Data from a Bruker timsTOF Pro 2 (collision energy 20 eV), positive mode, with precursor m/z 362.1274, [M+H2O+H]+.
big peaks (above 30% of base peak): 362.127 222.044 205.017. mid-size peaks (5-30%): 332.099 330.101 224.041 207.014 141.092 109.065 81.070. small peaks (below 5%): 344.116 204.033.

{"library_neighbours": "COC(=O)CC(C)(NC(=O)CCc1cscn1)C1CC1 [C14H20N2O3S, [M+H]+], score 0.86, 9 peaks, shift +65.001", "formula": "C16H17N5O2S", "fragments": "330.101 C15H16N5O2S+, 222.044 C8H8N5OS+, 205.017 C8H5N4OS+, 109.065 C7H9O+, 81.070 C6H9+", "smiles": "COc1ccc(CNC(=O)CSc2ncnc3c2cnn3C)cc1"}
